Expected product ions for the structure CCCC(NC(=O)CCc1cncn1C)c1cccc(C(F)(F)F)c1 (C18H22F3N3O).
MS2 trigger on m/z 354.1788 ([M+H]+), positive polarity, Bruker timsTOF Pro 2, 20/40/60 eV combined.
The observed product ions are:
LARGE: 354.180
MEDIUM: 159.043 109.077 95.061 154.098 334.173 110.084
SMALL: 314.167
CCS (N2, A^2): 177.5
